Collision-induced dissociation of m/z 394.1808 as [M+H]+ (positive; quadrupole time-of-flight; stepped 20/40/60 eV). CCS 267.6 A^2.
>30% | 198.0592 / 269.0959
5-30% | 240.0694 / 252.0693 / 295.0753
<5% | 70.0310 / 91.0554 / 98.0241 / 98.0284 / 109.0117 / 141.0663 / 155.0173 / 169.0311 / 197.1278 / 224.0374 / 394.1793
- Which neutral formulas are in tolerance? C14H30F3N3O2S2 (+0.9 ppm), C19H27N3O4S (+3.3 ppm), C16H29ClFN5OS (-7.7 ppm); 91 CHNOPSFCl formulas within 10 ppm
- Predicted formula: C19H27N3O4S
- What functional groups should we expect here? amide; sulfone; urea; benzene ring
- Resolved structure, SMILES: O=C(NCCC(=O)N1CCS(=O)(=O)c2ccccc2C1)NC1CCCCC1
